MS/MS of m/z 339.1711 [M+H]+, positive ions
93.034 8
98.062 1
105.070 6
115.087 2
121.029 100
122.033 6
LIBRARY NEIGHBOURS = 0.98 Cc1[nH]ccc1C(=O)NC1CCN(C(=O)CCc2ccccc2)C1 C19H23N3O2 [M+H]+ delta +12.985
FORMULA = C20H22N2O3
RDBE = 11
SMILES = C1CC(C(N)=O)CN1C(=O)c1ccc(OC(C)c2ccccc2)cc1
INSTRUMENT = Bruker timsTOF Pro 2
COLLISION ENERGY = 40 eV
CCS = 187.9
